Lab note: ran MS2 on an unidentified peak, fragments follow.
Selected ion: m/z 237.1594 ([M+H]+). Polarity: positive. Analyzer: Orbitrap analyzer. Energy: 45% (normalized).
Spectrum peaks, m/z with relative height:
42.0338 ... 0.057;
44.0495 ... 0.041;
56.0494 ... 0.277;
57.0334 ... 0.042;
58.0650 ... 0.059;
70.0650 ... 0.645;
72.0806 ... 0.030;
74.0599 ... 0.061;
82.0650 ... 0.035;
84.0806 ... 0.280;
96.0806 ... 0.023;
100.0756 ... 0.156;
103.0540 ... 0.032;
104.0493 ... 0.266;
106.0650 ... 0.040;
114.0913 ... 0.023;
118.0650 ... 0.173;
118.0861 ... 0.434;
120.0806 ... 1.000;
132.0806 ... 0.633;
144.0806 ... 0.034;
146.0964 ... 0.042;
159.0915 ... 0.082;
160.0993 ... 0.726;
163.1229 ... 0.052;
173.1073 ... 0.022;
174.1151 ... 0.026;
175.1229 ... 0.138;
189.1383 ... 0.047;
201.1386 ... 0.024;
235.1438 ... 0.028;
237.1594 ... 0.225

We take [M+H]+, so the intact neutral weighs 237.1594 - 1.0073 = 236.1521 Da.
Mass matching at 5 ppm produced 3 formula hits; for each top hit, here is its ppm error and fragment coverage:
C13H20N2O2 -1.5 ppm, 97%
C8H21ClN6 +2.1 ppm, 25%
C6H20N8S -4.4 ppm, 26%
C6H20N8S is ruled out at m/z 120.0806, a fragment that C13H20N2O2 explains as C8H10N+.
Scoring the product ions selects C13H20N2O2 (mass error -1.5 ppm, RDBE 5).
Subformula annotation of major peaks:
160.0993 C10H12N2+, loss of C3H9O2
132.0806 C9H10N+, loss of C4H11NO2
120.0806 C8H10N+, loss of C5H11NO2
118.0861 C5H12NO2+, loss of C8H9N
70.0650 C4H8N+, loss of C9H13NO2
Best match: OCC(O)CN1CCN(c2ccccc2)CC1 [C13H20N2O2]
Note: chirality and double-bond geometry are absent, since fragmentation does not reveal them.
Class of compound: Piperazines
